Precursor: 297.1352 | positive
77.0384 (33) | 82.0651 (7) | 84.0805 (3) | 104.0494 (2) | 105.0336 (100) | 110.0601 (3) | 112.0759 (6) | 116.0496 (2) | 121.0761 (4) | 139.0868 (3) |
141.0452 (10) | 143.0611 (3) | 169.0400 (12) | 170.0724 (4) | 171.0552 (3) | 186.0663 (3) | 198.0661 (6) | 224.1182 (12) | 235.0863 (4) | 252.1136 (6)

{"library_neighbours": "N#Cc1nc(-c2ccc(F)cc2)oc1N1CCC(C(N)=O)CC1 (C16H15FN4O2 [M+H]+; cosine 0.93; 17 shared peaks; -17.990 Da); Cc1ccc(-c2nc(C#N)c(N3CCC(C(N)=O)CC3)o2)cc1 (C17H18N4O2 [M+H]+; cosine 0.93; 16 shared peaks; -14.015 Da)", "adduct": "[M+H]+", "candidate_formulas": "C11H19F3N4S (-1.1 ppm), C16H16N4O2 (+2.0 ppm), C11H16F4N4O (+6.4 ppm), C13H22F2O3S (+7.3 ppm); 28 CHNOPSFCl formulas within 10 ppm", "formula": "C16H16N4O2", "fragments": "224.1182 C14H14N3+, 169.0400 C10H5N2O+, 77.0384 C6H5+", "rdbe": "11", "groups": "amide, nitrile, benzene ring, piperidine", "smiles": "C1CC(C(N)=O)CCN1c1oc(-c2ccccc2)nc1C#N", "instrument": "Bruker timsTOF Pro 2", "collision_energy": "40 eV", "ccs": "172.0"}
